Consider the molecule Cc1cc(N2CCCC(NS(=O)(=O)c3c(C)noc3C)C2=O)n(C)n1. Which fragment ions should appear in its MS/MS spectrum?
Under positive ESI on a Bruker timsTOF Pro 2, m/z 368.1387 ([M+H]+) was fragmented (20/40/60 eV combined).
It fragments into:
SHORT (<5%): 207.1248, 179.1298, 160.0069, 138.0669, 137.0952, 136.0875, 123.0924, 122.0726, 117.9963, 112.0874, 110.0753 | MEDIUM (5-30%): 271.0868, 164.1189, 124.0877, 113.0714 | TALL (>30%): 368.1407
CCS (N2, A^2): 184.0
